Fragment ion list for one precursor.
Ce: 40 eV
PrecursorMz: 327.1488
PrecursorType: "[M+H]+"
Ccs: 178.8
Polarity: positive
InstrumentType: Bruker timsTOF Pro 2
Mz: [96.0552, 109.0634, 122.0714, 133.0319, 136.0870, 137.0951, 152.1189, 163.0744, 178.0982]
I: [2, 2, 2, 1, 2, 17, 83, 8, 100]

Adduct [M+H]+ -> M = 327.1488 - 1.0073 = 326.1415 Da
Of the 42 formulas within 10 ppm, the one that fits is C14H22N4O3S (+0.8 ppm, RDBE 6).
Proposed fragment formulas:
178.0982 C9H12N3O+, loss of C5H11NO2S
152.1189 C8H14N3+, loss of C6H9NO3S
Suggested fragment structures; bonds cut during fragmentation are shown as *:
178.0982 *C(=O)Nc1ccc(C(C)(C)C)nn1
152.1189 *Nc1ccc(C(C)(C)C)nn1
We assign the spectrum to 1-(6-tert-butylpyridazin-3-yl)-3-(3-methyl-1,1-dioxo-1lambda6-thiolan-3-yl)urea, formula C14H22N4O3S, SMILES CC1(NC(=O)Nc2ccc(C(C)(C)C)nn2)CCS(=O)(=O)C1.
